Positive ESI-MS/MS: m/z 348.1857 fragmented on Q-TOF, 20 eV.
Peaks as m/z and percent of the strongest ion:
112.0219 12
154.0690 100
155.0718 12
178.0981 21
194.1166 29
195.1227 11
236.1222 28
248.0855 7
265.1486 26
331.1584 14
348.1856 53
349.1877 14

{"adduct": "[M+H]+", "formula": "C17H25N5OS", "smiles": "CC(C)Cc1ncc(CNC2CCC(=O)NC2c2cnn(C)c2)s1"}
